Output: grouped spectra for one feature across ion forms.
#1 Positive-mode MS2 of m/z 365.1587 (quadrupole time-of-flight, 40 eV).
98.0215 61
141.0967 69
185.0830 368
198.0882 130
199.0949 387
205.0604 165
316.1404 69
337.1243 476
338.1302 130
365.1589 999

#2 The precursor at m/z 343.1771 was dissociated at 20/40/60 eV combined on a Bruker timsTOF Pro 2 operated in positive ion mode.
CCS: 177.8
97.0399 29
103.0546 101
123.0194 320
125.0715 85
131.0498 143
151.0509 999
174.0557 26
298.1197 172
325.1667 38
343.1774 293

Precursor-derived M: 342.1695 from 365.1587 as [M+Na]+; 342.1698 from 343.1771 as [M+H]+.
1. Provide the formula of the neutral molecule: C18H22N4O3
2. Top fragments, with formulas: from the [M+Na]+ precursor, 337.1243 C16H18N4NaO3+, 198.0882 C11H13NNaO+
3. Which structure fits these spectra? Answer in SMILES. CN(C)C(=O)c1cccc(CCNC(=O)c2cnn3c2OCCC3)c1
